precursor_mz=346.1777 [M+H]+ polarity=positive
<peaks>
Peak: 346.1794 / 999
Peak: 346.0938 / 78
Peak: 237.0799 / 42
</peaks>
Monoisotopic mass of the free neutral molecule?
345.1702
Which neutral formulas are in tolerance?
C21H22F3N (0.0 ppm), C19H19N7 (+0.7 ppm), C13H26F3N3O2S (+1.9 ppm); 26 CHNOPSFCl formulas within 5 ppm
From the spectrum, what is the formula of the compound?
C19H19N7
Instrument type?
Orbitrap ID-X
Energy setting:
20% (normalized)
